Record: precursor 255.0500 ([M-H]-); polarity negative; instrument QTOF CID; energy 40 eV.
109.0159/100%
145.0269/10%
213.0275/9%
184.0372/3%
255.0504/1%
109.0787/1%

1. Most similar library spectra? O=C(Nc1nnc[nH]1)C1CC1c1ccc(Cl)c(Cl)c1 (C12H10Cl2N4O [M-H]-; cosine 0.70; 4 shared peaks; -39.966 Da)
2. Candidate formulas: C10H7F3N4O (+0.3 ppm), C12H11ClF2N2 (-2.4 ppm), C9H14F2O4S (-3.2 ppm), C13H6F2N4 (+4.8 ppm); 27 CHNOPSFCl formulas within 10 ppm
3. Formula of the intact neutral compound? C10H7F3N4O
4. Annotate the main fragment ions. 145.0269 C7H4F3-; 109.0159 C3HN4O-
5. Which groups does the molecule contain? amide; benzene ring; trifluoromethyl
6. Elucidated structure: n1nc[nH]c1NC(=O)c1cccc(C(F)(F)F)c1
